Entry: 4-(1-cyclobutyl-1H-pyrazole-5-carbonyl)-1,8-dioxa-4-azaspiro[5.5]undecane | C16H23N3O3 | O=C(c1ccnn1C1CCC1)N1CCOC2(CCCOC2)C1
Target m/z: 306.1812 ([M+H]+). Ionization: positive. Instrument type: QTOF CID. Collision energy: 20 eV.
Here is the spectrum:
strong (>30%): 97.0655 252.1345 306.1813
medium (5-30%): 138.0670 168.0774
weak (<5%): 149.0719 156.0771 222.1249
